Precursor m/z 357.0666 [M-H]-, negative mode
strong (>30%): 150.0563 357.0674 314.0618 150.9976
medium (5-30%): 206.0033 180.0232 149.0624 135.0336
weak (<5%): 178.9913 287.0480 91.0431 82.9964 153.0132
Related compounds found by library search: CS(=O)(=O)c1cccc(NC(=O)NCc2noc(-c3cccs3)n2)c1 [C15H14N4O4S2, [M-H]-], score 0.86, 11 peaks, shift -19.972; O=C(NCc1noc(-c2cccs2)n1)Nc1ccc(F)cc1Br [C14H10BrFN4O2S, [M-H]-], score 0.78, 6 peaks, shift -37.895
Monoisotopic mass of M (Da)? 358.0736
Which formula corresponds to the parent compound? C16H14N4O4S
Which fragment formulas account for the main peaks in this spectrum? 206.0033 C8H4N3O2S-; 150.9976 C6H3N2OS-; 150.0563 C8H8NO2-
SMILES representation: COC(=O)c1ccc(NC(=O)NCc2noc(-c3cccs3)n2)cc1
Instrument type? Bruker timsTOF Pro 2
Collision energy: 20 eV
Collision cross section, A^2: 189.1
